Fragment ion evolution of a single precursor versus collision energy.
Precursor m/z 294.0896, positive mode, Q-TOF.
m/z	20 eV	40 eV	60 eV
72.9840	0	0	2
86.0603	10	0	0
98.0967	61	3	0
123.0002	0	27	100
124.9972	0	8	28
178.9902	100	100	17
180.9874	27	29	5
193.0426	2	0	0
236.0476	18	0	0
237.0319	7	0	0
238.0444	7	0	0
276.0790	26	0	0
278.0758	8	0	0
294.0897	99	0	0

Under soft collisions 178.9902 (C9H4ClO2+) leads; under hard collisions 123.0002 (C7H4Cl+) leads.
adduct: [M+H]+
formula: C15H16ClNO3
smiles: C1C(C)OC(C)CN1C(=O)c1cc2cc(Cl)ccc2o1
name: 4-(5-chloro-1-benzofuran-2-carbonyl)-2,6-dimethylmorpholine
